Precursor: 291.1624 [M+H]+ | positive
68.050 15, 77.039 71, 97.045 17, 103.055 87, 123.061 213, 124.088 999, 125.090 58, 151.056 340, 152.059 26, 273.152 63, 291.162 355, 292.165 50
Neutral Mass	290.1543
Formula	C15H19FN4O
Fragments	273.152 C15H18FN4+, 151.056 C9H8FO+, 123.061 C8H8F+, 103.055 C8H7+
Neutral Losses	H2O (water) to 273.152
Rdbe	8
Smiles	Cc1cc(C(=O)NCCc2nnc(C)n2C)cc(C)c1F
Instrument	Bruker timsTOF Pro 2
Collision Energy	20/40/60 eV combined
Ccs	175.0
